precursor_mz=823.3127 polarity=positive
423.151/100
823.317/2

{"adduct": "[2M+Na]+", "formula": "C19H23F3N2O4", "precursor_ion": "C38H46F6N4NaO8+", "instrument": "Bruker timsTOF Pro 2", "collision_energy": "20 eV", "ccs": "267.1"}
